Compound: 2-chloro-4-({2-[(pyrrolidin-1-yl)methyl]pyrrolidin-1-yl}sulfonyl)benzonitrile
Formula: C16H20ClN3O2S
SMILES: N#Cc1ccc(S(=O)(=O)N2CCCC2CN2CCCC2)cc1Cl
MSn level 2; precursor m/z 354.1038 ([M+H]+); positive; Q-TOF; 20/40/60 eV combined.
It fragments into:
large (above 30% of base peak): 354.1047 [C16H21ClN3O2S+]
medium (5-30%): 82.0651 [C5H8N+] 83.0729 [C5H9N+] 84.0807 [C5H10N+] 100.0185 [C7H2N+] 110.0967 [C7H12N+] 135.9953 [C7H3ClN+] 164.0015 199.9572 [C7H3ClNO2S+] 228.9837 [C8H6ClN2O2S+] 283.0306 [C12H12ClN2O2S+]
small (below 5%): 70.0652 [C4H8N+] 96.0811 [C6H10N+]
